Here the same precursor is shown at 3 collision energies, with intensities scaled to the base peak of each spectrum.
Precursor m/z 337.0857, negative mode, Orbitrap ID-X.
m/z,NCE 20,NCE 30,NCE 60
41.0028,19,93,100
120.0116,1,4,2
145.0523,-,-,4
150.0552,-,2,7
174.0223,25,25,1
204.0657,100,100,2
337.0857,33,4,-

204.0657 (C11H10NO3-) dominates at low energy and 41.0028 (C2HO-) at high energy.
Which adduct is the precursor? [M-H]-
Major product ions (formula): 204.0657 C11H10NO3-; 174.0223 C6H8NO3S-; 41.0028 C2HO-
Molecular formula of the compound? C15H18N2O5S
Annotated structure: COC(=O)c1ccc(NC(=O)C2CN(S(=O)(=O)C3CC3)C2)cc1
